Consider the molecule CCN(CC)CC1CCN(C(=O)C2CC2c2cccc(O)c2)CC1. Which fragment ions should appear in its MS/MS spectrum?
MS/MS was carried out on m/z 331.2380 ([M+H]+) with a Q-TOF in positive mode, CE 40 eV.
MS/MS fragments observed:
79.054; 2 "C6H7+"
98.097; 100 "C6H12N+"
105.070; 21 "C8H9+"
115.055; 7 "C9H7+"
133.065; 71 "C9H9O+"
143.050; 11 "C10H7O+"
161.060; 16 "C10H9O2+"
Collision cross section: 184.4
